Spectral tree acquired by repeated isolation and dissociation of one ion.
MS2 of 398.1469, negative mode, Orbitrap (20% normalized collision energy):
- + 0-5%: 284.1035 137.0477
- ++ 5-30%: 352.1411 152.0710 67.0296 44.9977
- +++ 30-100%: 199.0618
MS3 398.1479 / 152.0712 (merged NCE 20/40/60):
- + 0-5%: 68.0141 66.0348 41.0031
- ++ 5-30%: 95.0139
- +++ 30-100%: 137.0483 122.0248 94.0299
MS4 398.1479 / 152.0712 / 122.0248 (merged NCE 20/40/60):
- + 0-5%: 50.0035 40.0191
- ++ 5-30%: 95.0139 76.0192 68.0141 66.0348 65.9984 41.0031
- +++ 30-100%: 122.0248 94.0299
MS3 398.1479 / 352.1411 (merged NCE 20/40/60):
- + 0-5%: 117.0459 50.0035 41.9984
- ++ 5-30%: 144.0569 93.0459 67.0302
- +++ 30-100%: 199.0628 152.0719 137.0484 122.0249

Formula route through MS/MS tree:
C19H20N5O5-, minus C11H10N4O3 gives C8H10NO2-, minus C2H6 gives C6H4NO2-
C19H20N5O5-, minus CH2O2 gives C18H18N5O3-
Question: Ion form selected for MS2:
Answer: [M+HCOO]-
Question: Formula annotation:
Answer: C18H19N5O3
Question: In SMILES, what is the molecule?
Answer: COc1ccc(OC)c(NC(=O)NCc2cccnc2-n2ccnc2)c1
